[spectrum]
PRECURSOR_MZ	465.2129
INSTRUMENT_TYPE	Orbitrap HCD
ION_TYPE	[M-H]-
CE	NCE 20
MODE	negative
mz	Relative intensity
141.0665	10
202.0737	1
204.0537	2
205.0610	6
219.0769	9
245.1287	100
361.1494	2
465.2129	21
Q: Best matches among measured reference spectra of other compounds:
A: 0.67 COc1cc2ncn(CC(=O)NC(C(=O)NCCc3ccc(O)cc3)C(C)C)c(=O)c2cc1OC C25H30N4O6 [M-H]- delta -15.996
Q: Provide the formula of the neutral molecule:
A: C25H30N4O5
Q: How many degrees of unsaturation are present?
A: 13
Q: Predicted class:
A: Amino acids, peptides, and analogues
Q: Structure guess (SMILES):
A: COc1cc2ncn(CC(=O)NC(C(=O)NCCc3ccccc3)C(C)C)c(=O)c2cc1OC
